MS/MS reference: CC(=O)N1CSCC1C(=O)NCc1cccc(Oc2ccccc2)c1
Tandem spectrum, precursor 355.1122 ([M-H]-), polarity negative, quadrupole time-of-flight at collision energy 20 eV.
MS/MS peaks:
240.103 348
253.100 34
267.114 708
279.114 133
284.076 580
309.125 200
313.102 999
355.112 318
